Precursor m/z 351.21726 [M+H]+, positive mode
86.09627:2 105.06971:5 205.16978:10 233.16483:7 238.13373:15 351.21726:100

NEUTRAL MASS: 350.2107
FORMULA: C21H26N4O
SMILES: CC(C)(C)C(N)C(=O)NCc1cccc(Cn2cnc3ccccc32)c1
INSTRUMENT: Orbitrap ID-X
COLLISION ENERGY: NCE 20%
